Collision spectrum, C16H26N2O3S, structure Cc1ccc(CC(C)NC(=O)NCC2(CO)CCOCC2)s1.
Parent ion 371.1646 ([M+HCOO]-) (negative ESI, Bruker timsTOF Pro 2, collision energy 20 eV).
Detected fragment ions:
peak_mz: 170.082 187.109 325.160 371.164
Abundance: 6 67 100 39
assignment: [C8H12NO3-] [C8H15N2O3-] [C16H25N2O3S-] -
